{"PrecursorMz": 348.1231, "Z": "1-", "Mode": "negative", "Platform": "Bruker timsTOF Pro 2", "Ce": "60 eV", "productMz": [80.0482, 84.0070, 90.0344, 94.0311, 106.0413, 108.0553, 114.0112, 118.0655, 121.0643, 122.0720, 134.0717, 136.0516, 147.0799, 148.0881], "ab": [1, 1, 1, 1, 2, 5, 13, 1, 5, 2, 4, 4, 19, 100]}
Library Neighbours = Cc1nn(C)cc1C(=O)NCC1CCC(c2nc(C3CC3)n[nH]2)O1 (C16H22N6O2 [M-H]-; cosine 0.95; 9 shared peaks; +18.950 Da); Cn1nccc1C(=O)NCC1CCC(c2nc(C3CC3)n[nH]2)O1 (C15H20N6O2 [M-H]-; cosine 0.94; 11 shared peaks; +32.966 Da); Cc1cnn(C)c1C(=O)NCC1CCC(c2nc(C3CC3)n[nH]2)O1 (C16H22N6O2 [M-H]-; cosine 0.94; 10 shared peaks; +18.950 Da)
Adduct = [M-H]-
Candidate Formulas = C16H20ClN5O2 (-0.5 ppm), C8H22Cl2FN9O (-1.3 ppm), C11H21Cl2N9 (+1.9 ppm), C15H25FNO3PS (+7.7 ppm), C19H24FNS2 (-8.7 ppm); 70 CHNOPSFCl formulas within 10 ppm
Formula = C16H20ClN5O2
Rdbe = 9
Smiles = Cn1cc(Cl)cc1C(=O)NCC1CCC(c2nc(C3CC3)n[nH]2)O1
